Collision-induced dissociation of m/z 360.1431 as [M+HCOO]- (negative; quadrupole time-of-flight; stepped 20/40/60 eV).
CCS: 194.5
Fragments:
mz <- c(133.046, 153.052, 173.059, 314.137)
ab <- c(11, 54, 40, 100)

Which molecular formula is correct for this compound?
C16H20F3NO2
Give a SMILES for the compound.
CC(CNC(=O)C1CCOCC1)c1ccc(C(F)(F)F)cc1
